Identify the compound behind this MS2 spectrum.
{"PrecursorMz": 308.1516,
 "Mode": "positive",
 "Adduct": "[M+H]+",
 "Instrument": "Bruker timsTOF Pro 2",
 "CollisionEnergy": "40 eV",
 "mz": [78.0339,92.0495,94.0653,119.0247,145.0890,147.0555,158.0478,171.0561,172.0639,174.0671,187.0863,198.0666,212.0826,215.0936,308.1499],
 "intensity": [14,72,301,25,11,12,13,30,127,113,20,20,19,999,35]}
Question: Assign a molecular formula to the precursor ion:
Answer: C17H18N5O+
Question: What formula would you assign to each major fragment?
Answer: 215.0936 C11H11N4O+; 94.0653 C6H8N+; 92.0495 C6H6N+
Question: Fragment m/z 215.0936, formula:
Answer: C11H11N4O+
Question: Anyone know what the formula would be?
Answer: C17H17N5O
Question: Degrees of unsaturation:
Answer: 12
Question: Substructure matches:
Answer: amide, pyridine, pyrazole
Question: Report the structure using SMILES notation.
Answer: Cc1cccc(C(=O)Nc2ccc(-n3nc(C)cc3C)nc2)n1
